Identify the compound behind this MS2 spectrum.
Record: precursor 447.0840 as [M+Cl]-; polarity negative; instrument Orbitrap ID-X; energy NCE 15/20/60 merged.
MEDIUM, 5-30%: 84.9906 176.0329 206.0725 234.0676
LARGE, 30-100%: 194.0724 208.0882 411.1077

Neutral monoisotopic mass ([M+Cl]-): 447.0840 - 34.9694 = 412.1146 Da
Candidates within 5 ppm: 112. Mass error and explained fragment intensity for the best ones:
C17H20F4O7 +0.2 ppm, 100%
C21H15F3N4O2 -0.3 ppm, 100%
C11H13F5N10O2 +0.7 ppm, 100%
C15H22F6O4S +0.7 ppm, 98%
Explained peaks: C21H15F3N4O2 ties C17H20F4O7. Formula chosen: C21H15F3N4O2 (-0.3 ppm, RDBE 15).
Main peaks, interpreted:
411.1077 C21H14F3N4O2-, loss of hydrogen chloride (ClH)
208.0882 C13H10N3-, loss of C8H5ClF3NO2
206.0725 C13H8N3-, loss of C8H7ClF3NO2
194.0724 C12H8N3-, loss of C9H7ClF3NO2
84.9906 CF3O-, loss of C20H15ClN4O
Fragment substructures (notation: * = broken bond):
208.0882 *Cn1c(-c2ccccn2)nc2ccccc21
206.0725 *Cn1c(-c2ccccn2)nc2ccccc21
194.0724 *n1c(-c2ccccn2)nc2ccccc21
84.9906 *OC(F)(F)F
So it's c1cccc(-c2nc3ccccc3n2CC(=O)Nc2ccc(OC(F)(F)F)cc2)n1, which fits C21H15F3N4O2.
